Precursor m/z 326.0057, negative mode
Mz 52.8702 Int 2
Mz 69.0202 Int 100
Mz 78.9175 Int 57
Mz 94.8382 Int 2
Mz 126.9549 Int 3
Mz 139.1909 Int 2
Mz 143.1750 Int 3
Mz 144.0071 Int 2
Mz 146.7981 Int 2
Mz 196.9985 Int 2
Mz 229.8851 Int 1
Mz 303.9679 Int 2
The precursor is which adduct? [M-H]-. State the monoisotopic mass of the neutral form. 327.0131. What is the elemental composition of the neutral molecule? C11H11BrFN5O. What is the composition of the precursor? C11H10BrFN5O-. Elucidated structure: Cc1c(Br)cc(F)cc1C(=O)NCCn1cnnn1. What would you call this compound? 3-bromo-5-fluoro-2-methyl-N-[2-(1H-1,2,3,4-tetrazol-1-yl)ethyl]benzamide. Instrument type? Bruker timsTOF Pro 2. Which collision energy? 40 eV. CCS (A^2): 171.3.
